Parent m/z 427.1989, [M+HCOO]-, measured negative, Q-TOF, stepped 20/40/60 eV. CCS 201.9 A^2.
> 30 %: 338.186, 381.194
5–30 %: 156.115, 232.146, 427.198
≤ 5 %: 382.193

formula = C21H26N4O3
smiles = NC(=O)NCC1CCCN(C(=O)NCc2ccccc2Oc2ccccc2)C1
